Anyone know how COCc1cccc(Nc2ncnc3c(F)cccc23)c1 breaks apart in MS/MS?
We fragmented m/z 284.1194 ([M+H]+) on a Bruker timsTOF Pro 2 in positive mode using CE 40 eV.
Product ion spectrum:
106.065 <10> [C7H8N+] 174.047 <61> 205.077 <12> [C14H9N2+]
225.082 <15> 232.087 <23> [C15H10N3+] 236.073 <11> [C15H9FN2+]
237.072 <15> 238.077 <14> [C14H9FN3+] 240.093 <15> [C14H11FN3+]
251.085 <28> [C15H10FN3+] 252.093 <100> [C15H11FN3+]
